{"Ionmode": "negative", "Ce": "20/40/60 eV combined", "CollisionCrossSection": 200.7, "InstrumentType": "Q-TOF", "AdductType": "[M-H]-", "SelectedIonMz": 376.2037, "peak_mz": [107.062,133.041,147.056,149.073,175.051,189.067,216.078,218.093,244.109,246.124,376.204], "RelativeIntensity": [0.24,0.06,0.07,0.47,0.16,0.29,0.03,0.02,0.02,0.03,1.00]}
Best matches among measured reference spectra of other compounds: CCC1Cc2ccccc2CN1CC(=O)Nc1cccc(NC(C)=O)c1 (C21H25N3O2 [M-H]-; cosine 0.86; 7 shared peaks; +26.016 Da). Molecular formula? C23H27N3O2. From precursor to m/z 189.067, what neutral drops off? C13H17N. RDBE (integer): 12. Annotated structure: CC(=O)Nc1cccc(NC(=O)CN(C2CC2)C2CCCc3ccccc32)c1.
